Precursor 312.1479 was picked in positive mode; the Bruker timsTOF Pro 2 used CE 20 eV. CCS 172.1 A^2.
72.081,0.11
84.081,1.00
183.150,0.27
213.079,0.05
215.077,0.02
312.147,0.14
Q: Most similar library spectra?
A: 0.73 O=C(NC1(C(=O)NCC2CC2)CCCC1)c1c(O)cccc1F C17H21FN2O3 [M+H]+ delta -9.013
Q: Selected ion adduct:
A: [M+H]+
Q: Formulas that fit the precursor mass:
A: C15H22ClN3O2 (+1.8 ppm), C13H27ClNO3P (-3.5 ppm), C10H23Cl2N7 (+4.6 ppm), C11H20F3N5S (+4.7 ppm); 30 CHNOPSFCl formulas within 10 ppm
Q: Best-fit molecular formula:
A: C15H22ClN3O2
Q: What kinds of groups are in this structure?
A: amide; primary amine; pyridine; piperidine; aryl chloride
Q: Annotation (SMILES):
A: CCCC(N)C(=O)N1CCCC(Oc2ccc(Cl)cn2)C1
